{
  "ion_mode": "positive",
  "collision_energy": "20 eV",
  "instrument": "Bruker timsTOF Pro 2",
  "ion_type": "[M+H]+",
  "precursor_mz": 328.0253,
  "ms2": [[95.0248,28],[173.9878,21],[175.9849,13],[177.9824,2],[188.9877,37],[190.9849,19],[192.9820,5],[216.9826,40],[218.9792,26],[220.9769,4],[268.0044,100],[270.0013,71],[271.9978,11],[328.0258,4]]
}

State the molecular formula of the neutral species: C13H11Cl2N3O3. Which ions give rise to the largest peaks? 268.0044 C11H8Cl2N3O+; 216.9826 C9H7Cl2O2+; 188.9877 C8H7Cl2O+; 173.9878 C7H6Cl2N+; 95.0248 C4H3N2O+. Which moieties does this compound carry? ester; amide; methoxy; benzene ring; pyrazole; aryl chloride. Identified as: methyl 2-(2,4-dichlorophenyl)-2-[(1H-pyrazol-3-yl)formamido]acetate. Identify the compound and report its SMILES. COC(=O)C(NC(=O)c1cc[nH]n1)c1ccc(Cl)cc1Cl.
